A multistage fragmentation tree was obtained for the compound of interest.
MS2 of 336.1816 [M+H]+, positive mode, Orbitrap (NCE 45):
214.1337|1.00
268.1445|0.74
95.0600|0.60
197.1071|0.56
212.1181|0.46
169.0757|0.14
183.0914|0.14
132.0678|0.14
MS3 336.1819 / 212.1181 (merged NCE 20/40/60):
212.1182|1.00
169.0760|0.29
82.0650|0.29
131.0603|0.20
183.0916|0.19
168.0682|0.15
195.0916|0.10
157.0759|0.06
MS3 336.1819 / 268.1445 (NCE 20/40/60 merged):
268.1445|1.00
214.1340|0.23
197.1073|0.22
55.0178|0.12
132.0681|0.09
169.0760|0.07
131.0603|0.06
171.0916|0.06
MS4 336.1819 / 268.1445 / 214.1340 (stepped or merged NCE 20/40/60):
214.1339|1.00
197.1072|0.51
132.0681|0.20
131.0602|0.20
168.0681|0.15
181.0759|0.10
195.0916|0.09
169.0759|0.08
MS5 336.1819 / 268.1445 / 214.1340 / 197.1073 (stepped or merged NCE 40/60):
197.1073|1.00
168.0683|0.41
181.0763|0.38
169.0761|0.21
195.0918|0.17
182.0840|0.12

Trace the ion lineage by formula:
C19H22N5O+, minus C6H8N2O gives C13H14N3+
C19H22N5O+, minus C3H4N2 gives C16H18N3O+, minus C3H2O gives C13H16N3+, minus H3N gives C13H13N2+
Formula	C19H21N5O
Smiles	CC(C(=O)N1CCC(c2ccc3cccnc3n2)CC1)n1cccn1
